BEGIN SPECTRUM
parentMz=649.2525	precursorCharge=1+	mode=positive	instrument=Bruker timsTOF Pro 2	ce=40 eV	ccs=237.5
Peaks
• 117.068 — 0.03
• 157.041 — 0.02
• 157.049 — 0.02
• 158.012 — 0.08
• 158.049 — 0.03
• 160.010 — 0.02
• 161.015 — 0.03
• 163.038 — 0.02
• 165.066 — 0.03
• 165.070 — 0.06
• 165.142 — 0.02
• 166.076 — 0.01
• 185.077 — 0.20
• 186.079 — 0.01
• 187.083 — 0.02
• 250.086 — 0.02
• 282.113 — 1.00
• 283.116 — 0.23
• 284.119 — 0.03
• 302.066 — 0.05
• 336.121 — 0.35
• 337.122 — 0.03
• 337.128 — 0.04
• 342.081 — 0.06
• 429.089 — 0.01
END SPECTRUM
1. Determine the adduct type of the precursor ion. [2M+Na]+
2. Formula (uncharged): C18H19NO4
3. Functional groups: ester, amide, methoxy, benzene ring
4. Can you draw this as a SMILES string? COC(=O)c1cccc(C(=O)Nc2cccc(C(C)OC)c2)c1
5. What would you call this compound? methyl 3-{[3-(1-methoxyethyl)phenyl]carbamoyl}benzoate
